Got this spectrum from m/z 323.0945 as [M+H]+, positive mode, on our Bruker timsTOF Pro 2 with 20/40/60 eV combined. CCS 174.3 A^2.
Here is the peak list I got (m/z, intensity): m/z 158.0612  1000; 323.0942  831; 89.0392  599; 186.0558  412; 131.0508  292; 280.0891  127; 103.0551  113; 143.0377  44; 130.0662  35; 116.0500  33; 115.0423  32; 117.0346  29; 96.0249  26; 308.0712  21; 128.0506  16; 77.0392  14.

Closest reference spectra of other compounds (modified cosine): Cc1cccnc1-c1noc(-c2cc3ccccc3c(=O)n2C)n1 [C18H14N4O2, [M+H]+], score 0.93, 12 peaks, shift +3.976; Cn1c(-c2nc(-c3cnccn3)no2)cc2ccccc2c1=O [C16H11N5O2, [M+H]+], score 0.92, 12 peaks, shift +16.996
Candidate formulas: C17H11FN4O2 (+1.9 ppm), C12H12ClFN8 (+4.6 ppm), C17H14N4OS (-5.0 ppm); 73 CHNOPSFCl formulas within 10 ppm
Composition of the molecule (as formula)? C17H11FN4O2
Major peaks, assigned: 116.0500 C8H6N+
Compound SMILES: Cn1c(-c2nc(-c3ccc(F)cn3)no2)cc2ccccc2c1=O
